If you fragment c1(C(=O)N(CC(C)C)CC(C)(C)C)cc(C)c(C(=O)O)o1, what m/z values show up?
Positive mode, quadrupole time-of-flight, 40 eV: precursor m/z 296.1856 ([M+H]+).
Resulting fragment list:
153.0187|1.00 C7H5O4+,170.0452|0.85 C7H8NO4+,152.0347|0.67 C7H6NO3+,109.0292|0.20 C6H5O2+,127.0395|0.09 C6H7O3+,226.1081|0.08 C11H16NO4+
CCS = 175.1
